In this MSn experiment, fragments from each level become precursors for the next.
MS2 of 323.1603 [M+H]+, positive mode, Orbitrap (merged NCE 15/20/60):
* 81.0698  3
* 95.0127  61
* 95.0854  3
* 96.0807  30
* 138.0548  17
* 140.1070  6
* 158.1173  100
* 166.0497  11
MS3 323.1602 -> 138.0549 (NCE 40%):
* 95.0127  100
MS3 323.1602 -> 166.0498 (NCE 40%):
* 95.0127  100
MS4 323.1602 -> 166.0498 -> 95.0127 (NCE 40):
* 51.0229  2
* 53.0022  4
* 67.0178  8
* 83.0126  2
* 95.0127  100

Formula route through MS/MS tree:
C16H23N2O5+ -(C9H15NO3)-> C7H8NO2+
C16H23N2O5+ -(C8H15NO2)-> C8H8NO3+ -(C3H5NO)-> C5H3O2+
FORMULA: C16H22N2O5
SMILES: C1(CCC(=O)O)CCCN(C(=O)C(C)NC(=O)c2ccco2)C1
